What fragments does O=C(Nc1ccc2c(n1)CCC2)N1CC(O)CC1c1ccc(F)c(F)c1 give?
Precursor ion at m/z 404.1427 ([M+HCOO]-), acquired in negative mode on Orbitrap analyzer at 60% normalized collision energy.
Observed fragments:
1) <44.9977, 100>
2) <133.0766, 52> <C8H9N2->
3) <84.0449, 21> <C4H6NO->
4) <154.0468, 15> <C8H6F2N->
5) <66.0344, 15> <C4H4N->
6) <113.0203, 12> <C6H3F2->
7) <139.0357, 10> <C8H5F2->
8) <41.9981, 9> <CNO->
9) <84.0086, 7> <C3H2NO2->
10) <178.0470, 5> <C10H6F2N->
11) <152.0320, 5>
